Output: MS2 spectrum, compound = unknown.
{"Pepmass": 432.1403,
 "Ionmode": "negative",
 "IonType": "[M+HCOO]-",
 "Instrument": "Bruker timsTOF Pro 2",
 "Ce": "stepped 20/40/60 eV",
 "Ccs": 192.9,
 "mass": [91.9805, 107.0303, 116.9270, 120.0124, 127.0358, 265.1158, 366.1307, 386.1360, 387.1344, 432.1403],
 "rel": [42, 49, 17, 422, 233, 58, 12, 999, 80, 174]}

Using [M+HCOO]-, the arithmetic 432.1403 - 44.9982 gives 387.1421 Da for M.
Formula: C17H23F2N3O3S, -1.9 ppm, RDBE 7 (one of 109 candidates at 10 ppm).
Interpreting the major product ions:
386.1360 C17H22F2N3O3S-, loss of formic acid from the adduct (CH2O2)
265.1158 C14H15F2N2O-, loss of C4H9NO4S
120.0124 C3H6NO2S-, loss of C15H18F2N2O3
107.0303 C7H4F-, loss of C11H20FN3O5S
91.9805 CH2NO2S-, loss of C17H22F2N2O3
Annotated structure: N-[2-(2,5-difluorophenyl)ethyl]-3-(1,1-dioxo-1lambda6,2-thiazolidin-2-yl)piperidine-1-carboxamide (C17H23F2N3O3S), O=C(NCCc1cc(F)ccc1F)N1CCCC(N2CCCS2(=O)=O)C1
Stereochemistry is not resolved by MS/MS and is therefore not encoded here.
